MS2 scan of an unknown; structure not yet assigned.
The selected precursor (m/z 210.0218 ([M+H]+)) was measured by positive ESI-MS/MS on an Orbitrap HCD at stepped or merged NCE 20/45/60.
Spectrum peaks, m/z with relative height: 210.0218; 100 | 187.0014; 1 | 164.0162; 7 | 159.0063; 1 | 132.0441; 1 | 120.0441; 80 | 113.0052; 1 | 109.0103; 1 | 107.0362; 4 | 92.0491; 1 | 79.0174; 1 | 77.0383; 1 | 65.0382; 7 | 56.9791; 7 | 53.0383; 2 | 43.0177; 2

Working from [M+H]+: M = 210.0218 - 1.0073 = 209.0145 Da.
Even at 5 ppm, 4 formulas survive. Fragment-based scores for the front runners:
C7H9F2NS2 +0.4 ppm, 16%
C9H7NO3S -0.7 ppm, 98%
C6H5F2NO5 +4.5 ppm, 15%
Discriminating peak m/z 164.0162: C9H7NO3S explains as C8H6NOS+; C7H9F2NS2 has no candidate.
Fragments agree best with C9H7NO3S, which has 7 rings plus double bonds and a -0.7 ppm error.
Main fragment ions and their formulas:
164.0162 C8H6NOS+, loss of formic acid (or H2O + CO) (CH2O2)
65.0382 C5H5+, loss of C4H3NO3S
Substructure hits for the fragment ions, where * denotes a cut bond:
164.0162 *c1csc(-c2ccc(C)o2)n1
In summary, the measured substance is Cc1ccc(-c2nc(C(=O)O)cs2)o1, of composition C9H7NO3S.
